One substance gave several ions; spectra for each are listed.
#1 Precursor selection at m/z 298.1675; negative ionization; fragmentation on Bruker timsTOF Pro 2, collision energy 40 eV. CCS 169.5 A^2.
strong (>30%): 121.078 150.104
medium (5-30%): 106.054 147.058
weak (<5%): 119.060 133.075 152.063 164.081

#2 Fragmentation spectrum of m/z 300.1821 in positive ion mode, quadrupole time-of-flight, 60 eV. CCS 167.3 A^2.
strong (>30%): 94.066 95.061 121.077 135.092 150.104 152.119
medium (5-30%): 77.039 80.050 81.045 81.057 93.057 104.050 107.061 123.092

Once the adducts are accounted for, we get 299.1748 from 298.1675 as [M-H]-; 299.1748 from 300.1821 as [M+H]+.
Best-fit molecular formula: C16H21N5O
Major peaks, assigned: from the [M-H]- precursor, 164.081 C8H10N3O-; 106.054 C6H6N2-
Annotated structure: O=C(C1CCc2cn[nH]c2C1)N1CCC(c2c[nH]cn2)CC1
